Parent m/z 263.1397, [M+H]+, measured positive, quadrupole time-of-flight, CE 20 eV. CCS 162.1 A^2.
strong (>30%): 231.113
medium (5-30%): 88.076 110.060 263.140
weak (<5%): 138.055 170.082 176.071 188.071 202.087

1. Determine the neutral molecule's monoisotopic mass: 262.1317
2. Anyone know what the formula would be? C14H18N2O3
3. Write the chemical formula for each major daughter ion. 231.113 C13H15N2O2+, 176.071 C10H10NO2+, 110.060 C6H8NO+, 88.076 C4H10NO+
4. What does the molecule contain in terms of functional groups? amide, lactam, methoxy, benzene ring
5. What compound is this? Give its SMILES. COCCN1CC(C(=O)Nc2ccccc2)CC1=O
